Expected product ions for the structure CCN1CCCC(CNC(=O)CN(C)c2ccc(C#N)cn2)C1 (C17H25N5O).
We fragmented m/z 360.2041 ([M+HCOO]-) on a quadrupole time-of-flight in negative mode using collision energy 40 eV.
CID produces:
m/z 103.0298:100% C6H3N2-|130.0389:2%|131.0487:60%|132.0576:2% C7H6N3-|146.0720:90% C8H8N3-|157.0272:5%|314.1956:3% C17H24N5O-|315.2035:2% C17H25N5O-.
